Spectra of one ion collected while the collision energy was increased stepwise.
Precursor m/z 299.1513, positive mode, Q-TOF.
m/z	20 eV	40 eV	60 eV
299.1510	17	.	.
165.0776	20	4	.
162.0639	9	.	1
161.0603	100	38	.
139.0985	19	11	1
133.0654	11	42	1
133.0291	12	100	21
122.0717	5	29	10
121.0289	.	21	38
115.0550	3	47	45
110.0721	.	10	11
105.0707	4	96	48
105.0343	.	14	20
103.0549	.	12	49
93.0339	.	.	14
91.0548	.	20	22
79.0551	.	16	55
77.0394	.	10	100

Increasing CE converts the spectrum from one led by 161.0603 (C10H9O2+) to one led by 77.0394 (C6H5+).
Determine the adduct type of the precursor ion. [M+H]+. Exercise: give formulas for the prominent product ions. 165.0776 C7H9N4O+; 161.0603 C10H9O2+; 139.0985 C6H11N4+; 133.0654 C9H9O+; 133.0291 C8H5O2+; 122.0717 C6H8N3+; 121.0289 C7H5O2+; 115.0550 C9H7+. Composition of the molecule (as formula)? C16H18N4O2. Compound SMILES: C=CCOc1ccccc1C(=O)N1CCC(c2nnc[nH]2)C1. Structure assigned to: 3-{1-[2-(prop-2-en-1-yloxy)benzoyl]pyrrolidin-3-yl}-4H-1,2,4-triazole.
